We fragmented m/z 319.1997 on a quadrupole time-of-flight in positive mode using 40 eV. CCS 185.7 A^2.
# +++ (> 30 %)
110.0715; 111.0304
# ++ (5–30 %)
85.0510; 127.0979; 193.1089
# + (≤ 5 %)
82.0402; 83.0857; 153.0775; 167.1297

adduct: [M+H]+
candidate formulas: C16H25F3N2O (+1.7 ppm), C14H22N8O (+2.4 ppm), C8H24F2N8O3 (-4.8 ppm), C16H28F2N2S (-5.4 ppm), C15H27FN2O4 (-9.6 ppm); 17 CHNOPSFCl formulas within 10 ppm
formula: C14H22N8O
rdbe: 8
groups: urea
smiles: O=C(NCCCc1nc[nH]n1)Nc1ncn(C2CCCCC2)n1
